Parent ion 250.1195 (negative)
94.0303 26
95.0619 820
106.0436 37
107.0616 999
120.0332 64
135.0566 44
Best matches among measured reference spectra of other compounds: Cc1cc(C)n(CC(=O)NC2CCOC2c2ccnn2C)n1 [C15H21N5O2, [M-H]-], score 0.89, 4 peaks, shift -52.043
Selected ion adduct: [M-H]-
Neutral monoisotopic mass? 251.1270
Possible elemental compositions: C12H17N3O3 (-0.9 ppm), C9H18FN3O4 (-5.4 ppm), C10H22NO4P (-7.4 ppm), C10H16F3N3O (+8.9 ppm), C8H13N9O (+9.8 ppm); 9 CHNOPSFCl formulas within 10 ppm
What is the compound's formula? C12H17N3O3
Give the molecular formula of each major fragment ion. 135.0566 C7H7N2O-, 120.0332 C6H4N2O-, 107.0616 C6H7N2-, 95.0619 C5H7N2-
RDB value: 6
Any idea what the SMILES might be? C1CC1N(CC(=O)O)C(=O)Cn1nc(C)cc1C
Instrument: Bruker timsTOF Pro 2
CE: 60 eV
Collision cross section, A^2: 161.6
